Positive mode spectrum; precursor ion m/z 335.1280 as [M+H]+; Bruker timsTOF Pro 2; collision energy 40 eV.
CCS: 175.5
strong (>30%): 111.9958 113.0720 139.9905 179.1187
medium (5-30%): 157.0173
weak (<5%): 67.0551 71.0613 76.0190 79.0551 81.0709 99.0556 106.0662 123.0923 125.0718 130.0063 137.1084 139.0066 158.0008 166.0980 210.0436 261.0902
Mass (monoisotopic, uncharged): 334.1197. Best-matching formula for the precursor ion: C16H20ClN4O2+. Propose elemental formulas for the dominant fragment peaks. 179.1187 C10H15N2O+, 113.0720 C5H9N2O+, 111.9958 C5H3ClN+. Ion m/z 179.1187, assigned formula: C10H15N2O+. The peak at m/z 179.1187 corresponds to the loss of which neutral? C6H5ClN2O. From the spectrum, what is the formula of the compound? C16H19ClN4O2. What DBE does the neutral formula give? 9. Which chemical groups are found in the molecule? amide; pyridine; aryl chloride. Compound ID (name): 3-chloro-N-[(1S,3R)-3-[(5-ethyl-1,3,4-oxadiazol-2-yl)methyl]cyclopentyl]pyridine-2-carboxamide. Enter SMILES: CCc1nnc(CC2CCC(NC(=O)c3ncccc3Cl)C2)o1.
